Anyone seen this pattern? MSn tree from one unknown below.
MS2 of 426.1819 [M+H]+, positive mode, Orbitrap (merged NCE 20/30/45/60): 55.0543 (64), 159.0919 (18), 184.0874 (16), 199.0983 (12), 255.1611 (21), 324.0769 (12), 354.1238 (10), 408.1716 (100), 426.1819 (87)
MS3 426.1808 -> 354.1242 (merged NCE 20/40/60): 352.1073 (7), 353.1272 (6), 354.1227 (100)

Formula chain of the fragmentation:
C21H25ClN7O+ -(C4H8O)-> C17H17ClN7+
Formula: C21H24ClN7O
Smiles: CC(C)(O)CNc1ncc(-c2ccnc(Nc3ccnc(Cl)c3)n2)c(CC2CC2)n1
Name: Vps34-IN-1
